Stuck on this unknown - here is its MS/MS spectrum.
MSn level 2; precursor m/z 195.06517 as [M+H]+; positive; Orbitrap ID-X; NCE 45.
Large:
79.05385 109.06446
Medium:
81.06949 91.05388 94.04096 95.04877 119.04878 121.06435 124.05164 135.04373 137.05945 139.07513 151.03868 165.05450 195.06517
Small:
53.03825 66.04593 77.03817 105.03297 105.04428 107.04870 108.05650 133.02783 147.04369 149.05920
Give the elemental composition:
C10H10O4
Inferred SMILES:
O=C1OCc2cc(OC)cc(OC)c21
Compound:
5,7-Dimethoxyphthalide
